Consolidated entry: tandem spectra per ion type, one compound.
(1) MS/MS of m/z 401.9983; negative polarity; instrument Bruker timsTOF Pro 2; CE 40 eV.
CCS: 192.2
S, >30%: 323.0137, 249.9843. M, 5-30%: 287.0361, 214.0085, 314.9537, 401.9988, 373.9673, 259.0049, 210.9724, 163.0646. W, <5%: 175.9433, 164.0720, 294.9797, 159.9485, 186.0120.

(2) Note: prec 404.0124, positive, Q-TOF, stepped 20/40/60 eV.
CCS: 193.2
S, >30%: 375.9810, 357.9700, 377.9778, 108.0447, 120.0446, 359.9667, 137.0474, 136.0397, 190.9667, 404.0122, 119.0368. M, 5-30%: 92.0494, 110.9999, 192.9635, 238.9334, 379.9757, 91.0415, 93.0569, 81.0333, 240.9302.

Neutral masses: 403.0056 from 401.9983 as [M-H]-; 403.0051 from 404.0124 as [M+H]+.
FORMULA: C16H15Cl2NO5S
FRAGMENTS: from the [M+H]+ precursor, 375.9810 C14H12Cl2NO5S+; 357.9700 C14H10Cl2NO4S+; 137.0474 C7H7NO2+; 120.0446 C7H6NO+; 108.0447 C6H6NO+
SMILES: CCOC(=O)c1ccc(NS(=O)(=O)c2ccc(Cl)c(Cl)c2OC)cc1
